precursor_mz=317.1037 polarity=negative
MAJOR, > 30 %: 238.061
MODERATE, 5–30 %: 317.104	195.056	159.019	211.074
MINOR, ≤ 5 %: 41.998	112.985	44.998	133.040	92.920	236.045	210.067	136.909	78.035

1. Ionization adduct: [M-H]-
2. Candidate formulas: C9H20ClFN4O5 (+1.1 ppm), C18H14N4O2 (-2.2 ppm), C9H16FN8O2P (-2.5 ppm), C11H19F4N2O2P (-3.3 ppm), C9H22N2O8S (+4.1 ppm); 29 CHNOPSFCl formulas within 5 ppm
3. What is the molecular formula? C18H14N4O2
4. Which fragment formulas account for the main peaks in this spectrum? 238.061 C13H8N3O2-, 211.074 C12H9N3O-, 195.056 C12H7N2O-, 159.019 C8H3N2O2-, 41.998 CNO-
5. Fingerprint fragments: 41.998 = cyanate
6. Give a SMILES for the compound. c1ccc(NC(=O)c2cccnc2)c(NC(=O)c2cccnc2)c1
7. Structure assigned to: N,N'-(1,2-phenylene)dinicotinamide
8. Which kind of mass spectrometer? Orbitrap ID-X
9. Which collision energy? NCE 45
